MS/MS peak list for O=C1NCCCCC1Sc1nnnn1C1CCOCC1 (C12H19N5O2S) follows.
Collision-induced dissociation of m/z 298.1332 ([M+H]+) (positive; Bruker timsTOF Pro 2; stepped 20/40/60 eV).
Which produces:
82.0658 <5.2> C5H8N+;
83.0735 <2.7> C5H9N+;
84.0816 <4.2> C5H10N+;
85.0654 <5.9> C5H9O+;
99.0271 <3.1> C5H7S+;
101.0427 <6.3> C5H9S+;
112.0765 <4.1> C6H10NO+;
116.0535 <30.1> C5H10NS+;
130.0695 <3.3>;
144.0485 <100.0> C6H10NOS+;
171.0593 <7.0>;
214.0763 <56.4> C7H12N5OS+;
298.1339 <86.3> C12H20N5O2S+
